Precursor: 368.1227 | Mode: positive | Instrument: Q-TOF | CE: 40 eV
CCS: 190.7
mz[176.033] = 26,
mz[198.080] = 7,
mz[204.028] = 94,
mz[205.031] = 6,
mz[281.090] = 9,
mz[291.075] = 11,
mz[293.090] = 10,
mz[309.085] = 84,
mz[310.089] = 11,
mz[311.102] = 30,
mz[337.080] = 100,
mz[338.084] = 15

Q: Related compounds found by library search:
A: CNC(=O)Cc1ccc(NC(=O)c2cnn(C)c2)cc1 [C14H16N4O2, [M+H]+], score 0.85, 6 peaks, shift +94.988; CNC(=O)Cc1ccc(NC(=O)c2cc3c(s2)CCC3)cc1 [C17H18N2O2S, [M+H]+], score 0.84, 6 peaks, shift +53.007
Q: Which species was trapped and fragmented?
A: [M+H]+
Q: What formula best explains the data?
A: C17H16F3N3O3
Q: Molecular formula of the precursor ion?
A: C17H17F3N3O3+
Q: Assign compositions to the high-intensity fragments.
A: 337.080 C16H12F3N2O3+; 311.102 C15H14F3N2O2+; 309.085 C15H12F3N2O2+; 293.090 C15H12F3N2O+; 281.090 C14H12F3N2O+; 204.028 C8H5F3NO2+; 176.033 C7H5F3NO+
Q: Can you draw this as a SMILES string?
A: c1cc(C(=O)NC)cc(NC(=O)c2ccnc(OCC(F)(F)F)c2)c1C
